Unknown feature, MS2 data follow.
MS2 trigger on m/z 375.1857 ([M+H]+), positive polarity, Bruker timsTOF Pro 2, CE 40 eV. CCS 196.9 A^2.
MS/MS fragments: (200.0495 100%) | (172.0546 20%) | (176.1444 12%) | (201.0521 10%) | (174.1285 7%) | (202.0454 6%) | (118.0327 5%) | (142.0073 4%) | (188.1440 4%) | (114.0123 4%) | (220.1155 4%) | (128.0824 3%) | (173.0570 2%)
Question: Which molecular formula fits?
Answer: C19H26N4O2S
Question: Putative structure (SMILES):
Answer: COCCn1cnnc1SCC(=O)N1CCC(Cc2ccccc2)CC1
